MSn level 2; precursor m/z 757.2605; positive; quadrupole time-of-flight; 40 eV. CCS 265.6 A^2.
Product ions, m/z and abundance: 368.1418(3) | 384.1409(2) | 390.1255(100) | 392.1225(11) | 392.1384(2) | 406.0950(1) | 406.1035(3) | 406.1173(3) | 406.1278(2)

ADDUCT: [2M+Na]+
FORMULA: C20H21N3O2S
